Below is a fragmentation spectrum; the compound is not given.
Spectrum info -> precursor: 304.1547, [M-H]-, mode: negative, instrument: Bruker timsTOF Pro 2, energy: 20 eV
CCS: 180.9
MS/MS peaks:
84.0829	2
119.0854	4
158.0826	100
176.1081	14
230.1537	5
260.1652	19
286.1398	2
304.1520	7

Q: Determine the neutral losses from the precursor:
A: CO2 (carbon dioxide) to 260.1652
Q: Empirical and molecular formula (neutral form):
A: C17H23NO4
Q: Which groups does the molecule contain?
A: carboxylic acid, amide, benzene ring
Q: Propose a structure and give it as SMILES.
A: Cc1cccc(C(C)C(=O)N(CC(=O)O)C2CCOCC2)c1
